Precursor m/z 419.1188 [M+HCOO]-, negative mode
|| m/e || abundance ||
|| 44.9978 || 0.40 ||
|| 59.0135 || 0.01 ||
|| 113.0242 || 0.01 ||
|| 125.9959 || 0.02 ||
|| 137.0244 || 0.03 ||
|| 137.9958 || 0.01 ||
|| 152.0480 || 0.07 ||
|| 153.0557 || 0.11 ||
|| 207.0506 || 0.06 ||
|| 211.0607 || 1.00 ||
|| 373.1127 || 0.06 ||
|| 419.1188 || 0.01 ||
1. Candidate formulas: C12H22Cl2F2N6O (+1.5 ppm), C16H22O10 (-1.9 ppm), C14H28Cl2N2O3S (+2.2 ppm); 61 CHNOPSFCl formulas within 5 ppm
2. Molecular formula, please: C16H22O10
3. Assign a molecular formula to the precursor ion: C17H23O12-
4. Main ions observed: 211.0607 C10H11O5-; 153.0557 C8H9O3-; 44.9978 CHO2-
5. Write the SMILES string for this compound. COc1cc(C(=O)OC2OC(CO)C(O)C(O)C2O)cc(OC)c1OC
6. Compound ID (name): C16H22O10
7. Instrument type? Orbitrap ID-X
8. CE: NCE 15/20/60 merged
